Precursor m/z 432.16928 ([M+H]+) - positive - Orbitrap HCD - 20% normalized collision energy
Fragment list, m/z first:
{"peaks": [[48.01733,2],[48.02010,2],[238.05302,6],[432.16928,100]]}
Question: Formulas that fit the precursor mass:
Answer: C15H32Cl2N5O3P (+0.1 ppm), C12H29N7O6S2 (-0.2 ppm), C20H25N5O4S (-1.7 ppm), C14H31Cl2N7O2S (-3.9 ppm); 82 CHNOPSFCl formulas within 5 ppm
Question: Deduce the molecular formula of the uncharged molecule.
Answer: C20H25N5O4S
Question: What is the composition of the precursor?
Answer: C20H26N5O4S+
Question: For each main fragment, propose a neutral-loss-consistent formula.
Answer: 238.05302 C11H12NO3S+
Question: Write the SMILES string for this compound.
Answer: COc1ccc(N2CCN(C(=O)c3ccc(S(=O)(=O)N4CCCC4)cc3)CC2)nn1
